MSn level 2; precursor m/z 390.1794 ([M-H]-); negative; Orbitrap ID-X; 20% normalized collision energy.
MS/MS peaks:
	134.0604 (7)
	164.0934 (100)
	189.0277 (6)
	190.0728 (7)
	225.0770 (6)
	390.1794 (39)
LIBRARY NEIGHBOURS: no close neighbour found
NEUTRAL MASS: 391.1869
FORMULA: C19H21N9O
FRAGMENTS: 225.0770 C12H9N4O-, 190.0728 C8H8N5O-, 164.0934 C7H10N5-
SMILES: CC1=C(C(=O)Nc2cccc(-c3n[nH]c(C4CC4)n3)c2)C(C)n2nnnc2N1C
